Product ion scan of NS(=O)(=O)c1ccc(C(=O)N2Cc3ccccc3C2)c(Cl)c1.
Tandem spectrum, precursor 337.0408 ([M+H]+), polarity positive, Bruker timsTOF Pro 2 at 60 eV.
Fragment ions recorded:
strong, > 30 %	77.0396 [C6H5+],91.0555 [C7H7+],99.0005,126.0113 [C6H5ClN+],126.9957,137.9876,154.0065 [C7H5ClNO+],154.9916
Collision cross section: 179.0
